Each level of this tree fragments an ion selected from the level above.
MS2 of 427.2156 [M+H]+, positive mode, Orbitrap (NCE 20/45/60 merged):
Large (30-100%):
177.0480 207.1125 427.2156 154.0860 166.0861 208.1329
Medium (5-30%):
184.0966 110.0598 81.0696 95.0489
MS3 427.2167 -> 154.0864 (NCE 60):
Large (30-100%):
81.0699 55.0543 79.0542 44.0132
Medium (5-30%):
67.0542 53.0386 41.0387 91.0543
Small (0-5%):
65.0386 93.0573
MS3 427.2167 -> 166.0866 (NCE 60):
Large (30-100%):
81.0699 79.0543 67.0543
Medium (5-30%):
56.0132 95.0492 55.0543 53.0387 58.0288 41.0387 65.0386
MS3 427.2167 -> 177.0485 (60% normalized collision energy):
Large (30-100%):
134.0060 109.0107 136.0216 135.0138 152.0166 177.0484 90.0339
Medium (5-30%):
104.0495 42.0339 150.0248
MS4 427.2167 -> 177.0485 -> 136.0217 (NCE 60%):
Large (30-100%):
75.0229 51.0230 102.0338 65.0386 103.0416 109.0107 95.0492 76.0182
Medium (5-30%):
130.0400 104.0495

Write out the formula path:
C23H31N4O2S+ -(C15H19N3S)-> C8H12NO2+
C23H31N4O2S+ -(C14H19N3S)-> C9H12NO2+
C23H31N4O2S+ -(C14H22N2O2)-> C9H9N2S+ -(C2H3N)-> C7H6NS+
From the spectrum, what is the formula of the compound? C23H30N4O2S. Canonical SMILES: O=C1C2CCCCC2C(=O)N1CCCCN1CCN(c2nsc3ccccc23)CC1. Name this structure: Perospirone.
